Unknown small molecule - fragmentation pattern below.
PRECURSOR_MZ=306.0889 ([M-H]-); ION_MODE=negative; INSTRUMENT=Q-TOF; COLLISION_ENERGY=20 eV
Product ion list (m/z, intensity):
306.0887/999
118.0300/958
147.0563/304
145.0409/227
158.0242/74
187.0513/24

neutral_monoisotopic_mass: 307.0957. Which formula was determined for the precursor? C17H12N3O3-. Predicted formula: C17H13N3O3. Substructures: amide, lactam, nitrile, benzene ring. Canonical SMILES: N#Cc1ccccc1OCC(=O)N1CC(=O)Nc2ccccc21.
